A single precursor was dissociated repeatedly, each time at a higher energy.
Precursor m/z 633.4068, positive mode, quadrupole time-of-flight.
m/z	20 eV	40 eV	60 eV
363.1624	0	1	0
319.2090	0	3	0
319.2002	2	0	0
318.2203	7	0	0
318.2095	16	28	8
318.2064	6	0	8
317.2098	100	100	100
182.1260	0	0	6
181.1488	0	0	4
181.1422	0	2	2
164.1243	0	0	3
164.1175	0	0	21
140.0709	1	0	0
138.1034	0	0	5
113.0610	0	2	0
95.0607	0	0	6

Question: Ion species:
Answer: [2M+H]+
Question: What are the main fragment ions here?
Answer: 317.2098 C16H25N6O+, 164.1175 C9H14N3+
Question: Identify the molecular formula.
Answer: C16H24N6O
Question: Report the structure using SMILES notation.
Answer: CC(C)c1nnc2n1CC(NC(=O)CCc1cnn(C)c1)CC2
